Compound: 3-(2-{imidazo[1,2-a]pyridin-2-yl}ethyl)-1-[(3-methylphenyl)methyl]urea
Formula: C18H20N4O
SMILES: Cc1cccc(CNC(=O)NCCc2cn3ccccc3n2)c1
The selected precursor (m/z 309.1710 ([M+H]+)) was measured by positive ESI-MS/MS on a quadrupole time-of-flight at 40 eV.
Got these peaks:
strong (>30%): 145.077 188.082
medium (5-30%): 105.071 132.069 133.077 162.103
Ion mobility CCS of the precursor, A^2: 175.1
